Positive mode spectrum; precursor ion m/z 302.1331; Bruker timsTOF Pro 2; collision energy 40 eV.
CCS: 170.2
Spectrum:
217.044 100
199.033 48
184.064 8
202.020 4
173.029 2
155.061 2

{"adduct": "[M+H]+", "formula": "C16H19N3OS", "smiles": "CCN(C(=O)Nc1cccnc1-c1ccc(C)s1)C1CC1", "name": "3-cyclopropyl-3-ethyl-1-[2-(5-methylthiophen-2-yl)pyridin-3-yl]urea"}
